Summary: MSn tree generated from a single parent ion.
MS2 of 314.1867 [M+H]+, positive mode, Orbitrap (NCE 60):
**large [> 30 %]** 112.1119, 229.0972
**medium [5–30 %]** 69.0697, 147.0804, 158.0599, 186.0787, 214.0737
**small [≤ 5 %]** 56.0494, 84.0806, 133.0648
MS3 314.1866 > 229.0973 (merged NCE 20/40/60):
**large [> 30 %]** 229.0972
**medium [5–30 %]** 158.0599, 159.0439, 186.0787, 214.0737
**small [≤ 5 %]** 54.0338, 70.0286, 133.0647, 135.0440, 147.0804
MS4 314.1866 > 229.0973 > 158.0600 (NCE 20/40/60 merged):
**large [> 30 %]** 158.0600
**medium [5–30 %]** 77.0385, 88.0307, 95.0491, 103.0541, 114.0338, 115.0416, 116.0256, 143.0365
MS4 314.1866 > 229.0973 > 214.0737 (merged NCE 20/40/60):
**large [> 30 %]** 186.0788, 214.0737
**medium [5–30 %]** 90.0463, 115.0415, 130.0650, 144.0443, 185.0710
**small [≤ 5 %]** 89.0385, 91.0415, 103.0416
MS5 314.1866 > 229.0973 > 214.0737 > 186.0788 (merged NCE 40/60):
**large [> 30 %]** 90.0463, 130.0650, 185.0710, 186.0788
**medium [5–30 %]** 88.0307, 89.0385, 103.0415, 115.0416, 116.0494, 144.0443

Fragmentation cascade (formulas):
C18H24N3O2+ -(C5H11N)-> C13H13N2O2+ -(CH3)-> C12H10N2O2+ -(CO)-> C11H10N2O+
Question: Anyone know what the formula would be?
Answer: C18H23N3O2
Question: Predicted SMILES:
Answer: COc1ccc(-c2cc(=O)n(CCN3CCCCC3)cn2)cc1
